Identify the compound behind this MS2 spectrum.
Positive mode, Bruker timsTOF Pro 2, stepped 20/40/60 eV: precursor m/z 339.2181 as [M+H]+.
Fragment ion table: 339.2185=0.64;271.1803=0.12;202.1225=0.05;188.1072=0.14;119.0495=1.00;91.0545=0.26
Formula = C20H26N4O
Smiles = O=C(c1cccc(CN2CCCC2)c1)N1CCCC(n2ccnc2)C1
